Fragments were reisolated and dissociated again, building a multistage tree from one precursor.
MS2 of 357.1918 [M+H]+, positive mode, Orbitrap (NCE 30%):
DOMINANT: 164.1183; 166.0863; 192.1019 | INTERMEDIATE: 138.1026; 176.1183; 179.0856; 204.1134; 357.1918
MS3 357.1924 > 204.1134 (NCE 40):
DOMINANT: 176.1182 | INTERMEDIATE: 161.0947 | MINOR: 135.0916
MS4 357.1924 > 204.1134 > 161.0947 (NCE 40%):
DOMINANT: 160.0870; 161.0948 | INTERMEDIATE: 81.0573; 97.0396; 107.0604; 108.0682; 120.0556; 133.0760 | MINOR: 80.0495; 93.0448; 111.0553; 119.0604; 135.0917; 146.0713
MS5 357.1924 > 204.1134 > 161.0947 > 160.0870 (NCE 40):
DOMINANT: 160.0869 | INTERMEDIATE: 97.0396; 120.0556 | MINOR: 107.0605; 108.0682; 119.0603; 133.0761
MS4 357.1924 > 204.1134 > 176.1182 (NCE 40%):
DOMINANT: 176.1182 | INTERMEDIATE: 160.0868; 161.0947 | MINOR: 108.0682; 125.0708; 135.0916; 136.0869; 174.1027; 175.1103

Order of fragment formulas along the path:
C19H25N4O3+ -(C8H11NO2)-> C11H14N3O+ -(C2H3O)-> C9H11N3+ -(H)-> C9H10N3+
C19H25N4O3+ -(C8H11NO2)-> C11H14N3O+ -(CO)-> C10H14N3+
FORMULA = C19H24N4O3
SMILES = COc1cc(OC)cc(N2CCC(N(C)c3nc(C)cc(C)n3)C2=O)c1
